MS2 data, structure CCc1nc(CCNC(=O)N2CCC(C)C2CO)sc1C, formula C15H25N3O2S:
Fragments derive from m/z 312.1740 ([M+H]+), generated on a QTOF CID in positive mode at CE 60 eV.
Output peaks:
79.054 5 [C6H7+] | 81.071 5 [C6H9+] | 82.066 2 [C5H8N+] | 85.011 7 | 97.011 4 [C5H5S+] | 98.097 6 [C6H12N+] | 101.042 8 | 112.022 2 [C5H6NS+] | 116.108 7 [C6H14NO+] | 126.038 26 [C6H8NS+] | 138.038 12 [C7H8NS+] | 139.046 65 [C7H9NS+] | 141.061 76 [C7H11NS+] | 154.069 100 [C8H12NS+] | 197.075 8 [C9H13N2OS+]
Collision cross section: 175.1
